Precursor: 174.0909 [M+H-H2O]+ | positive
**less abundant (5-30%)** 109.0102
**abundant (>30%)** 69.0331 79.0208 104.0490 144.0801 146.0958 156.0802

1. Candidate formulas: C6H14ClN5 (+2.2 ppm), C11H13NO2 (-2.3 ppm)
2. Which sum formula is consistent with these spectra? C11H13NO2
3. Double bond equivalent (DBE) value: 6
4. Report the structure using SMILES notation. O=C(O)C1CCN(c2ccccc2)C1
5. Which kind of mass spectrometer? Orbitrap ID-X
6. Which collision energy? NCE 30
